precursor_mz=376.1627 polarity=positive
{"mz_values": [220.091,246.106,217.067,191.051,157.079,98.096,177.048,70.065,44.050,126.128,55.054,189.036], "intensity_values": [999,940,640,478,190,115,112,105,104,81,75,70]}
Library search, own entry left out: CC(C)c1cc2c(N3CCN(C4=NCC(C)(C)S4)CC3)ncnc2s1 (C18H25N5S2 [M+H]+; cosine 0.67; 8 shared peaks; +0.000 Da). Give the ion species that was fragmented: [M+H]+. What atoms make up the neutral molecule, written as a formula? C18H25N5S2. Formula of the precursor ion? C18H26N5S2+. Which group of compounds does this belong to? Diazinanes / Piperazines. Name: MI 2. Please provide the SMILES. CCCc1cc2c(N3CCN(C4=NCC(C)(C)S4)CC3)ncnc2s1. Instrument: Orbitrap ID-X. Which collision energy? NCE 60%.
